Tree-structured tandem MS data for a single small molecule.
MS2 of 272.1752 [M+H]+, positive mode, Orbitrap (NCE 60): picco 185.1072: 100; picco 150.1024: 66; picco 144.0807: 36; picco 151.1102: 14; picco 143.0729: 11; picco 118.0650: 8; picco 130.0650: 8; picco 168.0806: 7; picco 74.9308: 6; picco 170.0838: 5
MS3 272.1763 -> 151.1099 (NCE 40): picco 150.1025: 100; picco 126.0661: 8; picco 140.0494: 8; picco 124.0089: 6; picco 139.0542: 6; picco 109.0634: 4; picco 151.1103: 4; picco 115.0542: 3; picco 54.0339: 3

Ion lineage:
C16H22N3O+ -(C8H9O)-> C8H13N3+
Question: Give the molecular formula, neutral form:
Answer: C16H21N3O
Question: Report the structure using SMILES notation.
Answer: Cc1nn(-c2ccccc2)c(C)c1CC(=O)NC(C)C
